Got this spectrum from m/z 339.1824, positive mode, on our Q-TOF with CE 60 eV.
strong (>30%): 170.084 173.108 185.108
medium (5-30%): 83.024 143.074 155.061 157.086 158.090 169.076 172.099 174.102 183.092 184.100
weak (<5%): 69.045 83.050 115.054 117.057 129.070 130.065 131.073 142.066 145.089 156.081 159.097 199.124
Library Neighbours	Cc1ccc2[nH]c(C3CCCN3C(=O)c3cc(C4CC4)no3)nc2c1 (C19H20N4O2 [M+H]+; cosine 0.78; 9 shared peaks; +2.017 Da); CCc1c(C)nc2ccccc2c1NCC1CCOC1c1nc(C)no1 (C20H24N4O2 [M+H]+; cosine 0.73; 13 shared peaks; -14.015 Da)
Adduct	[M+H]+
Formula	C19H22N4O2
Name	3,8-dimethyl-N-{[(2S,3S)-2-(3-methyl-1,2,4-oxadiazol-5-yl)oxolan-3-yl]methyl}quinolin-4-amine
Smiles	Cc1noc(C2OCCC2CNc2c(C)cnc3c(C)cccc23)n1
